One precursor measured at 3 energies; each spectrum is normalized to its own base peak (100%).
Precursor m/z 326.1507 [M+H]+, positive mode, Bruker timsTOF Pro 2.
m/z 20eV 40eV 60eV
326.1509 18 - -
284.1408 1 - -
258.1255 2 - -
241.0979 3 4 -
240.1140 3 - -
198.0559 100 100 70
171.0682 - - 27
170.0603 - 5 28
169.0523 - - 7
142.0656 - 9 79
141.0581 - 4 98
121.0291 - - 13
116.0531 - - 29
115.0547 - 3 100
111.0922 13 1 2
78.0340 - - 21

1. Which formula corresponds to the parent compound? C18H19N3O3
2. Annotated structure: CC1CC(=O)NCCN1C(=O)c1ccc(Oc2cccnc2)cc1
3. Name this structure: 7-methyl-1-[4-(pyridin-3-yloxy)benzoyl]-1,4-diazepan-5-one
